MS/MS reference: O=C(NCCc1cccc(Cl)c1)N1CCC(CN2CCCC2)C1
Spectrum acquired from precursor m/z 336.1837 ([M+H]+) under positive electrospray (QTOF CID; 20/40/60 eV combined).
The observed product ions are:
[70.066,2] (C4H8N+); [84.081,100] (C5H10N+); [103.054,3] (C8H7+); [112.076,2] (C6H10NO+); [155.155,12] (C9H19N2+); [181.134,45] (C10H17N2O+); [336.184,94] (C18H27ClN3O+)
